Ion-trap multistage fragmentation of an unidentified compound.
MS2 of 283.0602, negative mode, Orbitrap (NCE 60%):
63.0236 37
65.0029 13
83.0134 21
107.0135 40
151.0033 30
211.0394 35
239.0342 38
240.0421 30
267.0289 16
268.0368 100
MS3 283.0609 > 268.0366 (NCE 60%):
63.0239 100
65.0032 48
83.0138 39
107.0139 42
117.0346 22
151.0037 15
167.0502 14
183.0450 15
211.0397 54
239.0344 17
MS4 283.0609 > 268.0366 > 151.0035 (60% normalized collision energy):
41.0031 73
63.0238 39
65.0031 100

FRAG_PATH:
C16H11O5- -(CH3)-> C15H8O5-
So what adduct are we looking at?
[M-H]-
Give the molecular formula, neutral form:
C16H12O5
Give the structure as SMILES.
COc1ccc(-c2cc(=O)c3c(O)cc(O)cc3o2)cc1
Chemical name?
acacetin
